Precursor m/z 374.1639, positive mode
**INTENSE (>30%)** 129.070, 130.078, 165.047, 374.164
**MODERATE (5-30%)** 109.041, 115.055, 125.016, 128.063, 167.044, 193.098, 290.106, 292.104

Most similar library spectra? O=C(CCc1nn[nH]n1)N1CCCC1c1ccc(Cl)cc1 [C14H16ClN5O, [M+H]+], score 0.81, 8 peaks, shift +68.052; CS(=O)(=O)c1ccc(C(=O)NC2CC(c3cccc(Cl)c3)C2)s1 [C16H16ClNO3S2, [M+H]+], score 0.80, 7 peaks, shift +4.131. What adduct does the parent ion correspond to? [M+H]+. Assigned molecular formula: C20H24ClN3O2. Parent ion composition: C20H25ClN3O2+. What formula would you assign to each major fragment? 290.106 C15H17ClN3O+, 165.047 C10H10Cl+, 130.078 C10H10+, 129.070 C10H9+, 109.041 C5H5N2O+. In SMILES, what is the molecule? Cc1c(C(=O)NC2CC(c3ccc(Cl)cc3)C2)cnn1C1CCOCC1. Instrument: Bruker timsTOF Pro 2. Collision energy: stepped 20/40/60 eV. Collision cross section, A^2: 205.5.
